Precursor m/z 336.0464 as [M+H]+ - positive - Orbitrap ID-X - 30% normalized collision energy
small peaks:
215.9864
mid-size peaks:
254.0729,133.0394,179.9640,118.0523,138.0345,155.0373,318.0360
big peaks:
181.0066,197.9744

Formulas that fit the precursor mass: C9H13F4N3O2S2 (+1.8 ppm), C15H14NO4PS (+3.0 ppm), C9H16F2NO6PS (-3.8 ppm), C14H10FN3O4S (+4.5 ppm); 48 CHNOPSFCl formulas within 5 ppm. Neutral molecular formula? C14H10FN3O4S. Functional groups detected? carboxylic acid; aniline nitrogen; sulfonamide; benzene ring; pyridine; aryl fluoride. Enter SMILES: O=C(O)c1cc(F)ccc1NS(=O)(=O)c1c[nH]c2ncccc12.
